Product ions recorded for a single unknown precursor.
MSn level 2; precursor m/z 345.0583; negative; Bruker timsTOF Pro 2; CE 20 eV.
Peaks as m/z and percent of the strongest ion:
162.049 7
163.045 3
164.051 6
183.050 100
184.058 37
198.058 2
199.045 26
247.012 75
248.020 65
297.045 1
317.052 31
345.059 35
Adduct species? [M-H]-. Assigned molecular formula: C11H12F2N6O3S. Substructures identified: amide, sulfonamide, benzene ring. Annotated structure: Cn1nnc(NS(=O)(=O)c2ccc(NC(=O)C(C)(F)F)cc2)n1.
